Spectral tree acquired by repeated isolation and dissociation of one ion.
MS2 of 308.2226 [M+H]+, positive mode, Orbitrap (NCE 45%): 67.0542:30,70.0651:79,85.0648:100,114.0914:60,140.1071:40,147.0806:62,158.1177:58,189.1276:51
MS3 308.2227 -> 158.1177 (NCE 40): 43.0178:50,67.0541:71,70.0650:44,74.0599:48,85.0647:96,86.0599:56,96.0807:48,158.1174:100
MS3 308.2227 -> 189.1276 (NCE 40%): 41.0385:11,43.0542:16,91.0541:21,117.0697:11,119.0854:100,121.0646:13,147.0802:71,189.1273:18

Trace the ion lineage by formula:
C18H30NO3+ -(C10H14O)-> C8H16NO2+
C18H30NO3+ -(C5H13NO2)-> C13H17O+
Formula: C18H29NO3
Smiles: Cc1ccc(C(C)C)c(OCC(O)CNCC2CCCO2)c1
